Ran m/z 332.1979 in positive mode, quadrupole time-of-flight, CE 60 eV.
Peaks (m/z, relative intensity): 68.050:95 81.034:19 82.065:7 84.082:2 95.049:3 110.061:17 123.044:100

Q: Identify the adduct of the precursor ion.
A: [M+H]+
Q: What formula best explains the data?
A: C18H25N3O3
Q: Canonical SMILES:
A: Cc1cc(C(=O)NC2CCN(Cc3c(C)noc3C)CC2)c(C)o1
